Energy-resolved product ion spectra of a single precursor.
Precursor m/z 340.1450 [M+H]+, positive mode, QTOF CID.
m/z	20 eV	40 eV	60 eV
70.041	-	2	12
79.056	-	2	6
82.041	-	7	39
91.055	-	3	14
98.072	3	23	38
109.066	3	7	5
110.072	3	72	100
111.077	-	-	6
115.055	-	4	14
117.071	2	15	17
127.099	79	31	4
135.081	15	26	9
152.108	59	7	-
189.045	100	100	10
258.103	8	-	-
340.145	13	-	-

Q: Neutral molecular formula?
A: C14H21N5O3S
Q: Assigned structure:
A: CCn1cnnc1CNS(=O)(=O)N1CCCC1c1ccc(C)o1
